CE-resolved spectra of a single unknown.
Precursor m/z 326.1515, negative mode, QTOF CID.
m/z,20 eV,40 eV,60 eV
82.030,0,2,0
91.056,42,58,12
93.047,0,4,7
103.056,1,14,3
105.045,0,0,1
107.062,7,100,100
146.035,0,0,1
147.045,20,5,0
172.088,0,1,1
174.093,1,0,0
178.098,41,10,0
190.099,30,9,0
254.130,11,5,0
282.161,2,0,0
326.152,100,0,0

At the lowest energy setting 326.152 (C18H20N3O3-) is the base peak; at the highest, 107.062 (C6H7N2-) is.
ADDUCT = [M-H]-
FRAGMENTS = 254.130 C15H16N3O-; 190.099 C10H12N3O-; 178.098 C9H12N3O-; 147.045 C9H7O2-; 107.062 C6H7N2-; 103.056 C8H7-; 91.056 C7H7-
FORMULA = C18H21N3O3
SMILES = n12c(C(=O)N(CC)C(Cc3ccccc3)C(=O)O)cnc1CCC2
